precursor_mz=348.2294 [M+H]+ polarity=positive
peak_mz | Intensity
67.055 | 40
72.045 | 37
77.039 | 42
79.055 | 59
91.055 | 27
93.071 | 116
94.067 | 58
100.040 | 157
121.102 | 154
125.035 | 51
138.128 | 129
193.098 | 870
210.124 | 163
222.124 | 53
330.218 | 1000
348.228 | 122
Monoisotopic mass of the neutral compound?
347.2209
Identify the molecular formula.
C19H29N3O3
Write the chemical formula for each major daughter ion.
330.218 C19H28N3O2+, 210.124 C10H16N3O2+, 193.098 C10H13N2O2+, 138.128 C9H16N+, 121.102 C9H13+
What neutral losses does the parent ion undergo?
H2O (water) to 330.218
Candidate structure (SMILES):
O=C(CCc1nnc(C2CCCC2)o1)N1CCC2(O)CCCCC2C1
MS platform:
Bruker timsTOF Pro 2
Energy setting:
stepped 20/40/60 eV
Collision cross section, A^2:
192.5
